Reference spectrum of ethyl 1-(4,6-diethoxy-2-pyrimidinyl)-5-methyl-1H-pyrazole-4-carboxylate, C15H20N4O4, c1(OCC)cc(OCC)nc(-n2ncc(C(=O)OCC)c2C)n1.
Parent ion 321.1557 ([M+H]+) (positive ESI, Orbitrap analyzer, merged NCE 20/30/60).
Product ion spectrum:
43.0288;0.16
68.9966;0.20
83.0599;0.10
109.0393;0.03
111.0185;0.34
127.0498;0.67
139.0500;0.15
155.0813;0.35
237.0622;0.11
265.0931;0.49
293.1244;0.51
321.1555;1.00
